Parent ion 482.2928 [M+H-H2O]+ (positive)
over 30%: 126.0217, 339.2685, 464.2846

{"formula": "C26H45NO6S", "fragments": "464.2846 C26H42NO4S+, 339.2685 C24H35O+, 126.0217 C2H8NO3S+", "class": "Lipids and lipid-like molecules > Steroids and steroid derivatives > Bile acids, alcohols and derivatives", "np_class": "Terpenoids > Steroids", "smiles": "CC(CCC(=O)NCCS(=O)(=O)O)C1CCC2C3CCC4CC(O)CCC4(C)C3CC(O)C12C", "name": "Taurodeoxycholic acid", "instrument": "Orbitrap ID-X", "collision_energy": "20% (normalized)"}
